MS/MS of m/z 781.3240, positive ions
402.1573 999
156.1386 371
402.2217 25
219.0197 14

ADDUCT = [2M+Na]+
FORMULA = C17H25N5O3S
FRAGMENTS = 402.1573 C17H25N5NaO3S+; 156.1386 C9H18NO+
SMILES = CCC1(CO)CCCN(Cc2nnnn2-c2ccc(S(C)(=O)=O)cc2)C1
NAME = (3-ethyl-1-{[1-(4-methanesulfonylphenyl)-1H-1,2,3,4-tetrazol-5-yl]methyl}piperidin-3-yl)methanol
INSTRUMENT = Bruker timsTOF Pro 2
COLLISION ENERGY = 20/40/60 eV combined
CCS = 286.8
